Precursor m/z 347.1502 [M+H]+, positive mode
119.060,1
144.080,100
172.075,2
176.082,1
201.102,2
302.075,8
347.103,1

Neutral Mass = 346.1430
Formula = C20H18N4O2
Precursor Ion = C20H19N4O2+
Groups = amide; benzene ring; indole
Smiles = c1cccc(-c2noc(CNC(=O)Cc3cn(C)c4ccccc34)n2)c1
Instrument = Orbitrap ID-X
Collision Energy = NCE 30%
